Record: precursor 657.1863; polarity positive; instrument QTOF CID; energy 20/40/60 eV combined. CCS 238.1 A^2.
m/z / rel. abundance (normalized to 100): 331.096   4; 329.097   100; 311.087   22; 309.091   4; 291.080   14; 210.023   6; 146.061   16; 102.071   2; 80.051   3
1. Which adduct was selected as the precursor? [2M+H]+
2. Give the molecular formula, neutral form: C14H17FN2O4S
3. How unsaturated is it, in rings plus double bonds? 7
4. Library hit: 7-{[(2S,4S)-4-fluoro-2-(hydroxymethyl)pyrrolidin-1-yl]sulfonyl}-1,2,3,4-tetrahydroisoquinolin-1-one
5. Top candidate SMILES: O=C1NCCc2ccc(S(=O)(=O)N3CC(F)CC3CO)cc21
